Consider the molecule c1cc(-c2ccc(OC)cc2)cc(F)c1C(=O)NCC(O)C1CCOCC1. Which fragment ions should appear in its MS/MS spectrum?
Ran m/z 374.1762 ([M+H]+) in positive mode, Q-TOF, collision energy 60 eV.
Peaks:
186.048	100
158.054	67
229.067	67
201.072	45
170.054	35
214.043	23
157.046	14
200.064	5
Collision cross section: 195.4
